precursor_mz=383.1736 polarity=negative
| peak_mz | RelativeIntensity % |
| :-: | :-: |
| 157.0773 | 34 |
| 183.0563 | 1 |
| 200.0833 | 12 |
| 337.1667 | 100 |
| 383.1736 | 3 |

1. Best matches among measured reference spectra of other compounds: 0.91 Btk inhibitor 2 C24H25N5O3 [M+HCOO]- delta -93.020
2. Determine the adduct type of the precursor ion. [M+HCOO]-
3. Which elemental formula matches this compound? C19H22N4O2
4. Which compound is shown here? 3-[1-(3,5-dimethyl-1,2-oxazol-4-yl)propyl]-1-[(quinolin-6-yl)methyl]urea
5. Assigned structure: CCC(NC(=O)NCc1ccc2ncccc2c1)c1c(C)noc1C
6. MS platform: Bruker timsTOF Pro 2
7. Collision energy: 20 eV
8. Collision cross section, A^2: 195.3
